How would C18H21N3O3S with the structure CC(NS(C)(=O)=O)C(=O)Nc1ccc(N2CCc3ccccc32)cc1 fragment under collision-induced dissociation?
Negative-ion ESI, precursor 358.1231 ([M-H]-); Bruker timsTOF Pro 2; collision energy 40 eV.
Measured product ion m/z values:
78.9860 6 CH3O2S-
148.0068 11 C4H6NO3S-
193.0760 4 C13H9N2-
207.0936 2 C14H11N2-
208.1049 5
209.1092 47 C14H13N2-
280.1457 100 C17H18N3O-
